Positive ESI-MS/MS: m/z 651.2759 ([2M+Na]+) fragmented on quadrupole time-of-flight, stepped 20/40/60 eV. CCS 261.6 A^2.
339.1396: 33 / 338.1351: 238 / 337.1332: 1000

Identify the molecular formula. C18H19FN2O2.
